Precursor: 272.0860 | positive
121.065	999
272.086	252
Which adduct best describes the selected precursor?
[M+H]+
Composition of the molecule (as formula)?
C14H13N3OS
Top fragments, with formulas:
121.065 C8H9O+
Which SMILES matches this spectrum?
COc1ccc(CNc2ncnc3ccsc23)cc1
Title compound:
N-[(4-methoxyphenyl)methyl]thieno[3,2-d]pyrimidin-4-amine
Which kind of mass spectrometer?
Bruker timsTOF Pro 2
CE:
20 eV
CCS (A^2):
163.6
